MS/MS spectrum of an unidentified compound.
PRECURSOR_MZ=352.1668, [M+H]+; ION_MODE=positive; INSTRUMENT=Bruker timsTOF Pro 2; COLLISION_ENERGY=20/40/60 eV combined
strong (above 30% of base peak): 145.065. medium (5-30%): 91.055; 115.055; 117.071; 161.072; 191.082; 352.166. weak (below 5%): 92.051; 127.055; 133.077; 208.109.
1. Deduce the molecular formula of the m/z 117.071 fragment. C9H9+
2. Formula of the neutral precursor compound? C20H21N3O3
3. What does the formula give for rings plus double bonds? 12
4. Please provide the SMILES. CC(NC(=O)c1cccnc1N1CCOCC1)c1cc2ccccc2o1
5. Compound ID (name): N-[1-(1-benzofuran-2-yl)ethyl]-2-(morpholin-4-yl)pyridine-3-carboxamide
